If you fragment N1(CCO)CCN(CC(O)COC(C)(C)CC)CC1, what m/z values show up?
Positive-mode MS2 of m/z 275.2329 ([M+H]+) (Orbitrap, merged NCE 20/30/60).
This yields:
41.0384 4 C3H5+
43.0540 8 C3H7+
56.0492 4 C3H6N+
70.0647 8 C4H8N+
71.0851 13 C5H11+
88.0752 5 C4H10NO+
97.0755 3 C5H9N2+
100.0752 8 C5H10NO+
118.0858 5 C5H12NO2+
128.0939 3 C6H12N2O+
205.1545 100 C9H21N2O3+
275.2328 41 C14H31N2O3+
